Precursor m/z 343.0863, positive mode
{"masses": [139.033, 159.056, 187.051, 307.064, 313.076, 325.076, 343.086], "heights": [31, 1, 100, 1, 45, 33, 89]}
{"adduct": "[M+H]+", "candidate_formulas": "C16H14N4O3S (+1.1 ppm), C10H20Cl2N6OS (-1.8 ppm), C11H18O12 (-2.3 ppm), C11H17F6O3P (-8.6 ppm), C12H10N10OS (+8.9 ppm); 103 CHNOPSFCl formulas within 10 ppm", "formula": "C16H14N4O3S", "neutral_losses": "H2O (water) to 325.076; CH2O (formaldehyde) to 313.076", "smiles": "Cc1nnc(-c2cccc(C(=O)Nc3nc4c(s3)COCC4)c2)o1", "name": "3-(5-methyl-1,3,4-oxadiazol-2-yl)-N-{4H,6H,7H-pyrano[4,3-d][1,3]thiazol-2-yl}benzamide", "instrument": "Bruker timsTOF Pro 2", "collision_energy": "20 eV", "ccs": "187.0"}
